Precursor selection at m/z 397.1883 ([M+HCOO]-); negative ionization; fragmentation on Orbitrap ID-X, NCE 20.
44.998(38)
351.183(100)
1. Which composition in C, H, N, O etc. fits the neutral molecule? C20H24N4O2
2. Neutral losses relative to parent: CH2O2 (formic acid from the adduct) to 351.183
3. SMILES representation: O=C(Nc1cc2n(n1)CCC2)c1cccc(NC(=O)C2CCCCC2)c1
